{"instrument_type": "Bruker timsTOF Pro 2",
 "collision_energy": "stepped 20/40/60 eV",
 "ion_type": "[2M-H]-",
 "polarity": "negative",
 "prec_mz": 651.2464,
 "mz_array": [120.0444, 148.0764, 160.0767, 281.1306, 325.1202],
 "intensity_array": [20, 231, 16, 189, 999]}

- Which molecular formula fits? C18H18N2O4
- SMILES: CNC(=O)c1cccc(CCNC(=O)c2ccc(C(=O)O)cc2)c1
